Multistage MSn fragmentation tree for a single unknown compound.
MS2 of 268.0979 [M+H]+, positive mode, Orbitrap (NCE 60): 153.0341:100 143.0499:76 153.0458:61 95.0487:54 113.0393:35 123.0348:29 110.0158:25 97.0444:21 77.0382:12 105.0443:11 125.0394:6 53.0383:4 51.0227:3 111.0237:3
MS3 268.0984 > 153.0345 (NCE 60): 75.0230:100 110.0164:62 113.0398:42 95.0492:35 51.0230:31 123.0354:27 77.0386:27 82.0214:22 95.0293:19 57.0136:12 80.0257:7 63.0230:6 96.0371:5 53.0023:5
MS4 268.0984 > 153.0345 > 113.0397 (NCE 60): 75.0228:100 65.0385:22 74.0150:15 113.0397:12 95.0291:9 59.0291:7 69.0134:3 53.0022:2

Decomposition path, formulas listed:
C13H15FNO4+ -(C5H9NO2)-> C8H6FO2+ -(C2O)-> C6H6FO+
{"formula": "C13H14FNO4", "smiles": "C1CN(C(=O)c2ccc(F)c(OC)c2)CC1C(=O)O"}
